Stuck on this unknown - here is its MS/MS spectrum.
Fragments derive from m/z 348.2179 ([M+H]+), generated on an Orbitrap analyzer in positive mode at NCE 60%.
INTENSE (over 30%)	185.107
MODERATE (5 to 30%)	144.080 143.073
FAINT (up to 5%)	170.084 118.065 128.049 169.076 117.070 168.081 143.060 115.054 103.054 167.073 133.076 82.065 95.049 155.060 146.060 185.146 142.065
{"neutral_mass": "347.2110", "precursor_ion": "C21H26N5+", "fragments": "185.107 C12H13N2+; 170.084 C11H10N2+; 118.065 C8H8N+", "formula": "C21H25N5", "name": "1-[(3,5-DIMETHYL-1-PHENYL-1H-PYRAZOL-4-YL)METHYL]-4-(PYRIDIN-2-YL)PIPERAZINE", "smiles": "Cc1nn(-c2ccccc2)c(C)c1CN1CCN(c2ccccn2)CC1"}
